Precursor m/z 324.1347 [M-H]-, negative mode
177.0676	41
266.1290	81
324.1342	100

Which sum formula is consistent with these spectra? C18H19N3O3. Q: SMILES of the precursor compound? Cc1ccc(OCC(=O)Nc2ccc(NC(=O)C3CC3)nc2)cc1. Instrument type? Bruker timsTOF Pro 2. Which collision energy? 20 eV. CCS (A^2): 191.0.
